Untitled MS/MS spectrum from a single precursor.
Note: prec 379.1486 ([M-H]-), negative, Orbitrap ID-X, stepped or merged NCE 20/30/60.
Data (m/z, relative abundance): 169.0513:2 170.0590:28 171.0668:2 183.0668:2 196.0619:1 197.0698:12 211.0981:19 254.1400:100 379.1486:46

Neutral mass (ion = [M-H]-): 379.1486 + 1.0073 = 380.1559 Da.
Mass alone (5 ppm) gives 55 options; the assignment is C17H19F3N6O, error -3.6 ppm, RDBE 10.
What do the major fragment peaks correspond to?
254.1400 C14H16N5-, loss of C3H2F3NO
211.0981 C12H11N4-, loss of C5H7F3N2O
197.0698 C10H7N5-, loss of C7H11F3NO
170.0590 C9H6N4-, loss of C8H12F3N2O
The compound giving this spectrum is Upadacitinib, C17H19F3N6O, SMILES CCC1CN(C(=O)NCC(F)(F)F)CC1c1cnc2cnc3[nH]ccc3n12.
